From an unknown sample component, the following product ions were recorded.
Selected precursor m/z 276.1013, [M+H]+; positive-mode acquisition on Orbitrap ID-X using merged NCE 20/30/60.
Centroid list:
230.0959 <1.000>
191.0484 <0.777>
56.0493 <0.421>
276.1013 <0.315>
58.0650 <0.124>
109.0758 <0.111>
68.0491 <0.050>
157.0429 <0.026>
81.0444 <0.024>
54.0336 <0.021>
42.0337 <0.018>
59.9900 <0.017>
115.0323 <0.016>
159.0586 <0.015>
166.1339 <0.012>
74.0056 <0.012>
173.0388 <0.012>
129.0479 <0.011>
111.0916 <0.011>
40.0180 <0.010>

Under [M+H]+, neutral M equals 276.1013 - 1.0073 = 275.0940 Da.
The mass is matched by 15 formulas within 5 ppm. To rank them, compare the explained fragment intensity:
C10H17N3O4S +0.2 ppm, 100%
C8H11F2N7O2 -0.7 ppm, 96%
C10H14F5NO2 -1.6 ppm, 62%
C18H13NO2 -2.2 ppm, 62%
Second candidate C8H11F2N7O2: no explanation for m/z 157.0429. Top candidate C10H17N3O4S: C6H9N2OS+.
Record: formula C10H17N3O4S; mass accuracy +0.2 ppm; RDBE 4; chosen by fragment support.
Diagnostic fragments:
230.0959 C9H16N3O2S+, loss of formic acid (or H2O + CO) (CH2O2)
109.0758 C6H9N2+, loss of C4H9NO4S
68.0491 C4H6N+, loss of C6H12N2O4S
58.0650 C3H8N+, loss of C7H10N2O4S
56.0493 C3H6N+, loss of C7H12N2O4S
Possible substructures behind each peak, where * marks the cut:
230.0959 *C(C)N(C)S(=O)(=O)c1cn(CC)c(C)n1
109.0758 *c1cn(CC)c(C)n1
58.0650 *C(C)N(*)C
56.0493 *C(C)N(*)C
Spectrum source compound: CCn1cc(S(=O)(=O)N(C)C(C)C(=O)O)nc1C, C10H17N3O4S.
